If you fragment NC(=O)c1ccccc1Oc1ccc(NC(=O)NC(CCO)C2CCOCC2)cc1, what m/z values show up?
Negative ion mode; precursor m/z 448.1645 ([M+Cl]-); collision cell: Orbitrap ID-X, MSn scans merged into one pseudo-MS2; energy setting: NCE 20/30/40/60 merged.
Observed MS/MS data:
227.082 100
184.097 48
93.035 46
448.164 16
139.076 14
41.998 14
44.014 13
412.188 13
109.066 11
140.072 9
120.045 9
107.038 8
107.062 7
110.061 7
133.041 5
43.019 5
